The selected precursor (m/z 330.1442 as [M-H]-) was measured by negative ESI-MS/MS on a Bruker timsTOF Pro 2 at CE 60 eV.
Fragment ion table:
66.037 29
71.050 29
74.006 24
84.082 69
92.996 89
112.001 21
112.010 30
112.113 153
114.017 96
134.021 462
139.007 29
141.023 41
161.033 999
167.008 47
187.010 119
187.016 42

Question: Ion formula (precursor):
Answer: C15H19F3N3O2-
Question: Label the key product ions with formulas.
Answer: 161.033 C6H4F3N2-; 112.113 C7H14N-; 84.082 C5H10N-
Question: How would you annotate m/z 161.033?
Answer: C6H4F3N2-
Question: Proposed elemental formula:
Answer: C15H20F3N3O2
Question: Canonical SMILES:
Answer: FC(F)(F)c1ccnc(NC(=O)N2CCCOC(C(C)C)C2)c1
